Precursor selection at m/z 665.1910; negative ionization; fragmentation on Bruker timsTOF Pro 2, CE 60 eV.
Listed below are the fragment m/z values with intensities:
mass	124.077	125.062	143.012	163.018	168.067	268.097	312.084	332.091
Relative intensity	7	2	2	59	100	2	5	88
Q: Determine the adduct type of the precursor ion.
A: [2M-H]-
Q: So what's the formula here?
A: C15H15F4NO3
Q: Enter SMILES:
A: O=C(NC1CCC(C(=O)O)CC1)c1cccc(C(F)(F)F)c1F
